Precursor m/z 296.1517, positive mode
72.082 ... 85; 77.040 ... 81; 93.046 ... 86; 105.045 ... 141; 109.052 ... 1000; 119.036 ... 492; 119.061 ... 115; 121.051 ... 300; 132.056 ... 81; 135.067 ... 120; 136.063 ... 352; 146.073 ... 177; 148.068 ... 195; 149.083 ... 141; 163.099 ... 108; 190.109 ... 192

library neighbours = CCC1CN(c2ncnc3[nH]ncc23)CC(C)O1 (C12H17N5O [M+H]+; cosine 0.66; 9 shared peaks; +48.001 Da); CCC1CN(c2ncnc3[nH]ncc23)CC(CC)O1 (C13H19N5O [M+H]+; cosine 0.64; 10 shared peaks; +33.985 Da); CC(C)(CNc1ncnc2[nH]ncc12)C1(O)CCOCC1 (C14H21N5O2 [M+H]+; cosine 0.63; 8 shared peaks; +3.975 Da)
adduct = [M+H]+
candidate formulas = C12H25NO5S (-3.1 ppm), C16H17N5O (+3.8 ppm), C11H23FN3O3P (-5.7 ppm); 20 CHNOPSFCl formulas within 10 ppm
formula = C16H17N5O
diagnostic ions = 77.040 = phenyl
smiles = CC1(C)CN(c2ncnc3[nH]ncc23)Cc2ccccc2O1
instrument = Bruker timsTOF Pro 2
collision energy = 60 eV
ccs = 167.9
